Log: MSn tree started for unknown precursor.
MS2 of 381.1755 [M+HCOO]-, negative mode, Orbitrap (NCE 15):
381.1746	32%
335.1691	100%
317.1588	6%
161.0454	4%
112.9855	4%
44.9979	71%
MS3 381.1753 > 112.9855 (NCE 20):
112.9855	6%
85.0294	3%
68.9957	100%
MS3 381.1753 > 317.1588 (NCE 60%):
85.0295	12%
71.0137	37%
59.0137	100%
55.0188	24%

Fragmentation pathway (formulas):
C16H29O10- -(CH4O3)-> C15H25O7-
Q: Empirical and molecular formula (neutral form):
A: C15H28O8
Q: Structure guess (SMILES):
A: C(CO)C(CCOC1OC(CO)C(O)C(O)C1O)C(C=C)CO
